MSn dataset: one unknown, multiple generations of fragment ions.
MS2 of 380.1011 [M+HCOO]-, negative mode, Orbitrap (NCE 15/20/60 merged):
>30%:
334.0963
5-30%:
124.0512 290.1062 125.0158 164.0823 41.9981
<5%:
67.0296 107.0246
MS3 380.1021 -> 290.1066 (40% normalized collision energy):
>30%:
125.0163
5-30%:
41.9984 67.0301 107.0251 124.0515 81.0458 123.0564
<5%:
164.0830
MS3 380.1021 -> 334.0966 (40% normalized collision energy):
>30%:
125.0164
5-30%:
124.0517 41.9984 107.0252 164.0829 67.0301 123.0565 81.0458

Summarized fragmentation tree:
C17H19ClN3O5- -(C2H2O4)-> C15H17ClN3O-
C17H19ClN3O5- -(CH2O2)-> C16H17ClN3O3-
{"formula": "C16H18ClN3O3", "smiles": "CC(C)(Cc1ccccc1Cl)NC(=O)Cn1ccc(C(=O)O)n1"}
